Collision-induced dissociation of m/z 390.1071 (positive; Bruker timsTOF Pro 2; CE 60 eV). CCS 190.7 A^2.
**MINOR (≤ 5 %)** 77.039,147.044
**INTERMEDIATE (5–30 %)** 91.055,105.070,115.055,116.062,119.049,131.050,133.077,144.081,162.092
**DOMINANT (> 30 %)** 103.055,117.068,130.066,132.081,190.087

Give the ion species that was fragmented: [M+H]+
Top-ranked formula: C19H14F3N3O3
What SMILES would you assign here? O=C(O)C1CN(Cc2nc(-c3cc(F)c(F)c(F)c3)no2)Cc2ccccc21
